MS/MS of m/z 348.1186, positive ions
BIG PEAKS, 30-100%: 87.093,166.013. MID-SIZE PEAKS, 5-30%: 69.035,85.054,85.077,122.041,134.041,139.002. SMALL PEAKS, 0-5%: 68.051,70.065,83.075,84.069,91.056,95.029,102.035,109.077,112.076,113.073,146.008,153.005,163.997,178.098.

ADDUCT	[M+H]+
FORMULA	C17H18FN3O2S
SMILES	N#Cc1ccc(SCC(=O)N2CCN(C(=O)C3CC3)CC2)c(F)c1
INSTRUMENT	Bruker timsTOF Pro 2
COLLISION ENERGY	60 eV
CCS	184.5
